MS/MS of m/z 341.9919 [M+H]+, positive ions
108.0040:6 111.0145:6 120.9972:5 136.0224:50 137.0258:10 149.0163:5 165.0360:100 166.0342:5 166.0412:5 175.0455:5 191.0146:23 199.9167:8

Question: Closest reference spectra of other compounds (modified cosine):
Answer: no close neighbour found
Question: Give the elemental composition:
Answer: C12H12BrN3O2S
Question: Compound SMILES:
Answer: O=C(Nc1cc(-c2ccc(Br)s2)n[nH]1)C1CCCO1
Question: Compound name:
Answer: N-[3-(5-bromothiophen-2-yl)-1H-pyrazol-5-yl]oxolane-2-carboxamide
Question: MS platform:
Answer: Bruker timsTOF Pro 2
Question: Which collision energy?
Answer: 60 eV
Question: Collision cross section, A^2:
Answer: 172.1
